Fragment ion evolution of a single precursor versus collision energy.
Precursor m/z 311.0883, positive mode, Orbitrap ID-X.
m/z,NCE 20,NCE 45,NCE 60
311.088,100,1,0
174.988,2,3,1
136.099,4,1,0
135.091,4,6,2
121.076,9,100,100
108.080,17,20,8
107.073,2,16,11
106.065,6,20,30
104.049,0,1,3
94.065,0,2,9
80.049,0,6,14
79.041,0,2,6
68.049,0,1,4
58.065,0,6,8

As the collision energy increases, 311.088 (C14H19N2O2S2+) gives way to 121.076 (C7H9N2+) as the dominant ion.
{"adduct": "[M+H]+", "formula": "C14H18N2O2S2", "smiles": "Cc1cc(S(=O)(=O)N(C)C(C)c2cccnc2)sc1C"}
